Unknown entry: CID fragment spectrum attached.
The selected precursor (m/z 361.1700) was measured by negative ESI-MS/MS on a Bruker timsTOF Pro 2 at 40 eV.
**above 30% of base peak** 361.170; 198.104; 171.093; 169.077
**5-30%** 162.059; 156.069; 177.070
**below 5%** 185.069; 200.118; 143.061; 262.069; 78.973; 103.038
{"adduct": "[M-H]-", "formula": "C18H26N4O2S", "smiles": "n1c(C2CCN(S(=O)(=O)N3CCCCCC3)CC2)[nH]c2ccccc12"}
